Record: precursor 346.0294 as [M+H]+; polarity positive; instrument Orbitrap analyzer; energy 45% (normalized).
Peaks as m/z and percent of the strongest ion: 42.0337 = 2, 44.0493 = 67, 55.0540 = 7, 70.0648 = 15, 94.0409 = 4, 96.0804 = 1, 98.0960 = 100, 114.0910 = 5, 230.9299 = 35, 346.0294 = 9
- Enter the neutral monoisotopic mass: 345.0226
- How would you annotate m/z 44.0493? C2H6N+
- what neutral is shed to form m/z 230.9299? C6H13NO
- Suggest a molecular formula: C13H16INO2
- Tentative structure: CN1CCC(OC(=O)c2ccccc2I)CC1
- Library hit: 1-methylpiperidin-4-yl 2-iodobenzoate
